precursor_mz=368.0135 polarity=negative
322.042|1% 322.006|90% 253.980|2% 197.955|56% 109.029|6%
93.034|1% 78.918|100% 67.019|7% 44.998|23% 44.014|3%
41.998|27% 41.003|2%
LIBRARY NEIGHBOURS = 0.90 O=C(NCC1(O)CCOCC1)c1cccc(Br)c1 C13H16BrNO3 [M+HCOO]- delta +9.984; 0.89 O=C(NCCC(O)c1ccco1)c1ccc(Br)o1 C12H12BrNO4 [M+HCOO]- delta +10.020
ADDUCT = [M+HCOO]-
NEUTRAL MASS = 323.0157
FORMULA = C14H14BrNO3
DIAGNOSTIC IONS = 78.918 = bromide; 41.998 = cyanate
SMILES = O=C(NCCC(O)c1ccoc1)c1cccc(Br)c1
INSTRUMENT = Orbitrap ID-X, MSn scans merged into one pseudo-MS2
COLLISION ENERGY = merged NCE 15/20/40/60
